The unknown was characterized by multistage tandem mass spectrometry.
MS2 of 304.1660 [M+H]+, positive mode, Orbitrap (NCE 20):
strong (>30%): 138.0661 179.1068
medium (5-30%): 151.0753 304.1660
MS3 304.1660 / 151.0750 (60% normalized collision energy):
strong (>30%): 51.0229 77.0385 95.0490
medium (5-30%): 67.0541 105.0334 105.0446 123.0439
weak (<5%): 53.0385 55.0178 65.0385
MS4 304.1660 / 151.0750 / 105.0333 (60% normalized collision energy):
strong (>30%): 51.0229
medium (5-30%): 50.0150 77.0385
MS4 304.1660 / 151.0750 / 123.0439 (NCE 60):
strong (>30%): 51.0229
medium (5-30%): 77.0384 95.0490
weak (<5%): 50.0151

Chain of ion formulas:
C16H22N3O3+, minus C7H11N3O gives C9H11O2+, minus C2H6O gives C7H5O+
C16H22N3O3+, minus C7H11N3O gives C9H11O2+, minus C2H4 gives C7H7O2+
- Predicted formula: C16H21N3O3
- Connectivity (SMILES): CCOc1ccc(CNc2nc(=O)cc(C)[nH]2)cc1OCC
